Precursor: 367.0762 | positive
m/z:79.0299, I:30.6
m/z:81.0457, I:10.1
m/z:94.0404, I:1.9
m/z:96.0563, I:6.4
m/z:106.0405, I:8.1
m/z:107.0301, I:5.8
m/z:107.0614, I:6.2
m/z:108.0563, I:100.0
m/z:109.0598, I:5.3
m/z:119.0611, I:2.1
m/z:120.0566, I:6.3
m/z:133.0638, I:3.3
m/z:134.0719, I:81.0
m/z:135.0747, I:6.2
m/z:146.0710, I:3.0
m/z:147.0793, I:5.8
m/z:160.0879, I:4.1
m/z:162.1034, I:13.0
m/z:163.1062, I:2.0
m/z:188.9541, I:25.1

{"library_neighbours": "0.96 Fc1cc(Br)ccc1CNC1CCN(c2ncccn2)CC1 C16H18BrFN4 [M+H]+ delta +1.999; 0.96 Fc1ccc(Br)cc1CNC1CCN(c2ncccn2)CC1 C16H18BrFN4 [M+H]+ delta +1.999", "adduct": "[M+NH4]+", "neutral_mass": "349.0426", "formula": "C15H16BrN3O2", "smiles": "Cc1c(Br)cccc1C(=O)NC1(c2ncc[nH]2)CCOC1", "name": "3-bromo-N-[3-(1H-imidazol-2-yl)oxolan-3-yl]-2-methylbenzamide", "instrument": "Bruker timsTOF Pro 2", "collision_energy": "60 eV", "ccs": "176.7"}
